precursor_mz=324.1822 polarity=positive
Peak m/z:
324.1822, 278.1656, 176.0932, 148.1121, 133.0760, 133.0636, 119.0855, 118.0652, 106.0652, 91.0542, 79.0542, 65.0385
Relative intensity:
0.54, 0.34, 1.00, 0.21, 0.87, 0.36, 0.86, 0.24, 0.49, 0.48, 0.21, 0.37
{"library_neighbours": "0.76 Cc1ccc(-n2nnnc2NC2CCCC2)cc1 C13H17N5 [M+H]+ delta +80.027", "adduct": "[M+H]+", "candidate_formulas": "C18H21N5O (+1.0 ppm), C15H30FNOS2 (-1.1 ppm), C10H22F5N5O (+1.5 ppm); 11 CHNOPSFCl formulas within 5 ppm", "formula": "C18H21N5O", "diagnostic_ions": "91.0542 = benzyl/tropylium", "smiles": "Cc1ccc(-n2nnnc2NCC(O)c2cc(C)cc(C)c2)cc1", "instrument": "Orbitrap ID-X, MSn scans merged into one pseudo-MS2", "collision_energy": "merged NCE 20/30/40/60"}
